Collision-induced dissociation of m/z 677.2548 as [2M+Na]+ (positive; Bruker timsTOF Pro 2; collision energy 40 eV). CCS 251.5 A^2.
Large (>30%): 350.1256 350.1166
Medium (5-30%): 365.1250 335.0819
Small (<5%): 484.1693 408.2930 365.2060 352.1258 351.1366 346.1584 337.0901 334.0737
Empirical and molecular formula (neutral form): C16H17N5O3. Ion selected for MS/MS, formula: C32H34N10NaO6+.
